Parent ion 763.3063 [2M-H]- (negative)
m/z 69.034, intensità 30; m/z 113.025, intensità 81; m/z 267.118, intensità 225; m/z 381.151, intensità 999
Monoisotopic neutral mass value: 382.1562. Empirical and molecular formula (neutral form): C18H26N2O5S. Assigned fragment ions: 267.118 C13H19N2O2S-; 113.025 C5H5O3-. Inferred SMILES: CC(C)c1ccc(S(=O)(=O)N2CCN(C(=O)CCCC(=O)O)CC2)cc1. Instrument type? Bruker timsTOF Pro 2. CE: stepped 20/40/60 eV. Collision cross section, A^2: 261.9.
